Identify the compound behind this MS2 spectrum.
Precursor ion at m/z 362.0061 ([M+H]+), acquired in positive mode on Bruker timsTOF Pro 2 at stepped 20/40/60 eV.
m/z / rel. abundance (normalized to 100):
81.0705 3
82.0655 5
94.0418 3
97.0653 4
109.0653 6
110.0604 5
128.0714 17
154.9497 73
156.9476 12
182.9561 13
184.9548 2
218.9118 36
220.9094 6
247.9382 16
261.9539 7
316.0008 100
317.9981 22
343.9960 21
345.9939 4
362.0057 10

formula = C13H16BrNO4S
smiles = c1(S(=O)(=O)N2CC(C(=O)O)CCC2C)ccccc1Br
name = 1-(2-bromobenzenesulfonyl)-6-methylpiperidine-3-carboxylic acid
